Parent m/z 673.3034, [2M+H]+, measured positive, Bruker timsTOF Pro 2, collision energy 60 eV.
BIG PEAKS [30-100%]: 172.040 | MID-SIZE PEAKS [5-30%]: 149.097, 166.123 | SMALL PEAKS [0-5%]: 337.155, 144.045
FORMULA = C20H20N2O3
FRAGMENTS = 172.040 C10H6NO2+; 166.123 C10H16NO+; 149.097 C10H13O+
SMILES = COc1cc(CCNC(=O)c2c[nH]c(=O)c3ccccc23)ccc1C
